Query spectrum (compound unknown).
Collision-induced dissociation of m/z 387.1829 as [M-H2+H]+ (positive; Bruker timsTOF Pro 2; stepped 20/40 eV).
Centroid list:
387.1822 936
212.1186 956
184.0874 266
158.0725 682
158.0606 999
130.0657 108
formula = C23H24N4O2
smiles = CN1CCc2ccc(C(=O)OC3CCN(c4nncc5ccccc45)CC3)cc21
